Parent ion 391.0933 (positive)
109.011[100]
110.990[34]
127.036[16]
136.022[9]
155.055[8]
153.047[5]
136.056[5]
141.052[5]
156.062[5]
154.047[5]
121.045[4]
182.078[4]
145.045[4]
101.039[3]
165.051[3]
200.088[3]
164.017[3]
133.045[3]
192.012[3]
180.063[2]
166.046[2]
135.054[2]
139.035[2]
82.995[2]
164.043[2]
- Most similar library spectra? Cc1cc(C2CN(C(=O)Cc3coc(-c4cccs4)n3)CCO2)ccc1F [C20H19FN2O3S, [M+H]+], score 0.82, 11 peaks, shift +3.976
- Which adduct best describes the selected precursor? [M+H]+
- Molecular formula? C19H16F2N2O3S
- Annotate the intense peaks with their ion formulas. 141.052 C8H7F2+, 136.056 C8H7FN+, 127.036 C7H5F2+
- Functional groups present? amide; benzene ring; morpholine; thiophene; aryl fluoride
- Propose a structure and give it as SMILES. c1(C2CN(C(=O)Cc3coc(-c4cccs4)n3)CCO2)ccc(F)cc1F
- Instrument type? Bruker timsTOF Pro 2
- CE: 60 eV
- Collision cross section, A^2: 192.1
